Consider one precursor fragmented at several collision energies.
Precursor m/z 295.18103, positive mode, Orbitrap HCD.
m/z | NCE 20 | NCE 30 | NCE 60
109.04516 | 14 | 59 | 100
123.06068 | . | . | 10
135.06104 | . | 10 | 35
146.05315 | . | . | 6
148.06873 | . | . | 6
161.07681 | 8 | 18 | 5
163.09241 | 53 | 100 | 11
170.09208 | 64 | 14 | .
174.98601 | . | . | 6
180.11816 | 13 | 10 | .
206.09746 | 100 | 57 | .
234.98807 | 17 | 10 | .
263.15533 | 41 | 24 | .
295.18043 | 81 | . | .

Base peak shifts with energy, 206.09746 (C12H13FNO+) first, then 109.04516 (C7H6F+) at the top of the ramp.
ADDUCT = [M+H]+
FRAGMENTS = 263.15533 C15H20FN2O+, 206.09746 C12H13FNO+, 180.11816 C11H15FN+, 163.09241 C11H12F+, 161.07681 C11H10F+, 135.06104 C9H8F+, 109.04516 C7H6F+
FORMULA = C16H23FN2O2
SMILES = COCC(C)NC(=O)N1CCC(Cc2ccc(F)cc2)C1
